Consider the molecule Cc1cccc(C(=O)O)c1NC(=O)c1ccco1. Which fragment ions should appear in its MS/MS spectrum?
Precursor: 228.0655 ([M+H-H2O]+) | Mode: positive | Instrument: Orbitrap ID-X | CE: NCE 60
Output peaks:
LARGE, 30-100% | 95.012 [C5H3O2+],104.049 [C7H6N+]
MEDIUM, 5-30% | 95.049 [C6H7O+],96.044,160.039 [C9H6NO2+]
SMALL, 0-5% | 77.038 [C6H5+],132.044 [C8H6NO+]
